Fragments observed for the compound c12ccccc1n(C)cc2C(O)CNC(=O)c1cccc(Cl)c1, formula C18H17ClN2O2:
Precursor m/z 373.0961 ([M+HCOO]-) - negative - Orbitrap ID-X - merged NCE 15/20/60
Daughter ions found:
327.0907 100 C18H16ClN2O2-
44.9977 41
196.0164 7 C9H7ClNO2-
84.0085 6 C3H2NO2-
41.9980 3 CNO-
